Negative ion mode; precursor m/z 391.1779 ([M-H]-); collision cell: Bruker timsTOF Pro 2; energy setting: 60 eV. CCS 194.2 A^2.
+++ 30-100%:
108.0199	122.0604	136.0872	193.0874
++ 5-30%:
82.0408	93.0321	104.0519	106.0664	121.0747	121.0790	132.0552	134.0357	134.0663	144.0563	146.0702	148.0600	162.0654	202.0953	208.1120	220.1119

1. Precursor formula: C22H23N4O3-
2. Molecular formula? C22H24N4O3
3. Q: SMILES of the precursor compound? COCC(=O)Nc1c[nH]nc1C1CCCN(C(=O)c2ccc3ccccc3c2)C1
